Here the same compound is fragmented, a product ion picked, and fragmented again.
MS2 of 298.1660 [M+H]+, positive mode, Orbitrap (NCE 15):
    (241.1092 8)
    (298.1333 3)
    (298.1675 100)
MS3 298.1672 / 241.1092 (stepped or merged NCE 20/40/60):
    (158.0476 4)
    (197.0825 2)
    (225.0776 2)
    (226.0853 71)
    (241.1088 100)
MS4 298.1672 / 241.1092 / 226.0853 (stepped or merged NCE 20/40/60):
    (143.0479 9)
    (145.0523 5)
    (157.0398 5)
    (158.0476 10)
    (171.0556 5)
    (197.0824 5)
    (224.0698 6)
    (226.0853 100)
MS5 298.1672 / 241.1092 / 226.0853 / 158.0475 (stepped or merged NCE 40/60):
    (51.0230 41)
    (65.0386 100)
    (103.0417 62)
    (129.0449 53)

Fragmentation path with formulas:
C16H20N5O+, minus C3H7N gives C13H13N4O+, minus CH3 gives C12H10N4O+
1. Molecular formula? C16H19N5O
2. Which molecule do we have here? Pipofezine
3. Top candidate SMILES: CN1CCN(c2cc3c(nn2)Oc2ccccc2N3C)CC1
